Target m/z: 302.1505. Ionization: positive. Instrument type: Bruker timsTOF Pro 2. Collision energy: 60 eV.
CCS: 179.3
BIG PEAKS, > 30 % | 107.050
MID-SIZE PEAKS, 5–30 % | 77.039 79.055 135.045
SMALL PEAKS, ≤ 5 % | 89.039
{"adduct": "[M+H]+", "formula": "C16H19N3O3", "diagnostic_ions": "77.039 = phenyl", "rdbe": "9", "groups": "carboxylic acid, tertiary amine, benzene ring, piperidine", "smiles": "Cc1noc(C2CCCN(Cc3ccc(C(=O)O)cc3)C2)n1", "name": "4-{[3-(3-methyl-1,2,4-oxadiazol-5-yl)piperidin-1-yl]methyl}benzoic acid"}
